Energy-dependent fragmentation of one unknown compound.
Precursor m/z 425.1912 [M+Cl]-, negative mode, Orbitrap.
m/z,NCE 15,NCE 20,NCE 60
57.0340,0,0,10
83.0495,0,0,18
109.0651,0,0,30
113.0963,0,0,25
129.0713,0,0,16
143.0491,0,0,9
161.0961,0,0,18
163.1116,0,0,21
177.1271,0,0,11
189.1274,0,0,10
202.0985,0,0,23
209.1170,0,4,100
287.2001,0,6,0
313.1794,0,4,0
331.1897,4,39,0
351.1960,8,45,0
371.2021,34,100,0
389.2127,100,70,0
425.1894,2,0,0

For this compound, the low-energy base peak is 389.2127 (C20H31F2O5-) and the high-energy base peak is 209.1170 (C12H17O3-).
1. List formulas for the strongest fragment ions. 389.2127 C20H31F2O5-; 371.2021 C20H29F2O4-; 209.1170 C12H17O3-; 202.0985 C13H14O2-; 189.1274 C13H17O-; 177.1271 C12H17O-; 163.1116 C11H15O-; 161.0961 C11H13O-
2. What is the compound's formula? C20H32F2O5
3. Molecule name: Prostan-1-oic acid, 16,16-difluoro-11-hydroxy-9,15-dioxo-, (11alpha)-
4. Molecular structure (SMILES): CCCCC(F)(F)C(=O)CCC1C(O)CC(=O)C1CCCCCCC(=O)O
